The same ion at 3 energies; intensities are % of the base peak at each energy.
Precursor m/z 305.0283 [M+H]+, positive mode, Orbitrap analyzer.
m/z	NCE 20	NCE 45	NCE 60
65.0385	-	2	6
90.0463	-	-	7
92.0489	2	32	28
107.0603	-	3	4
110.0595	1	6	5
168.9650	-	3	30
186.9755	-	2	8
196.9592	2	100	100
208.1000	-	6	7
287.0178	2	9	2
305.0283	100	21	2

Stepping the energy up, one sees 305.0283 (C14H14BrN2O+) lose its lead to 196.9592 (C8H6BrO+).
Formula: C14H13BrN2O
Smiles: Cc1ccc(C(=O)NCc2cccnc2)cc1Br
Name: 3-bromo-4-methyl-N-(3-pyridinylmethyl)benzamide
